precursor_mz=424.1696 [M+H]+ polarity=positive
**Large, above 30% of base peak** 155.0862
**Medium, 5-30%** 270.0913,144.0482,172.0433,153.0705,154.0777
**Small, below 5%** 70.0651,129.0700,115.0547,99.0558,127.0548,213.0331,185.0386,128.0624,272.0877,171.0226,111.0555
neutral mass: 423.1617
formula: C23H25N3O3S
name: N-cyclopropyl-2-({[(5-methyl-1,2-oxazol-3-yl)carbamoyl]methyl}sulfanyl)-N-[1-(naphthalen-1-yl)ethyl]acetamide
smiles: Cc1cc(NC(=O)CSCC(=O)N(C2CC2)C(C)c2cccc3ccccc23)no1
instrument: Bruker timsTOF Pro 2
collision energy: stepped 20/40/60 eV
ccs: 195.1
